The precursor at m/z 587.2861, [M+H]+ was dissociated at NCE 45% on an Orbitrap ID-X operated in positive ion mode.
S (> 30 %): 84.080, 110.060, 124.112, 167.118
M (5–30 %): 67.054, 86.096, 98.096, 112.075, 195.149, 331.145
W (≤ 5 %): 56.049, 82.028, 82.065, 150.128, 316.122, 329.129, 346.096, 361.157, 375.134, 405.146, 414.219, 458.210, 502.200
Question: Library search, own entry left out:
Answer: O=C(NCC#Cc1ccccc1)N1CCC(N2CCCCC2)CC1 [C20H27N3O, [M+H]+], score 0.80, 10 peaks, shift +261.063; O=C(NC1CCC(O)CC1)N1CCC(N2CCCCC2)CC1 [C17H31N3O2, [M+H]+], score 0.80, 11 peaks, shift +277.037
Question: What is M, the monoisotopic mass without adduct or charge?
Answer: 586.2791
Question: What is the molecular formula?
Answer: C33H38N4O6
Question: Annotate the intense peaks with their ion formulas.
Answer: 167.118 C9H15N2O+; 124.112 C8H14N+; 110.060 C6H8NO+
Question: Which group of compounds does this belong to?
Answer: Alkaloids and derivatives > Camptothecins
Question: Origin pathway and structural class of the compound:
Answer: Alkaloids / Tryptophan alkaloids / Pyrroloquinoline alkaloids
Question: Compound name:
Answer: irinotecan
Question: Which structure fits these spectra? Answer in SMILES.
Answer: c12cc3n(c(=O)c1COC(=O)C2(O)CC)Cc1c-3nc2ccc(OC(=O)N3CCC(N4CCCCC4)CC3)cc2c1CC
Question: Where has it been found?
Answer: Taiwanofungus camphoratus, Glycyrrhiza glabra
